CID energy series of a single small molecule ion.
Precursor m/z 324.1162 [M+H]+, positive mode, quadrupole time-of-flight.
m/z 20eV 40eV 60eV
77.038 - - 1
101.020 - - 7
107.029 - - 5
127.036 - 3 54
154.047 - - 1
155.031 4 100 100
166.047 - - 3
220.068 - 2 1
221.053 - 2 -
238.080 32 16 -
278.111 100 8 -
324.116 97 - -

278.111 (C14H14F2N3O+) dominates at low energy and 155.031 (C8H5F2O+) at high energy.
{"formula": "C15H15F2N3O3", "smiles": "O=C(Nc1cnn(C(C)(C)C(=O)O)c1)c1cc(F)c(C)cc1F"}
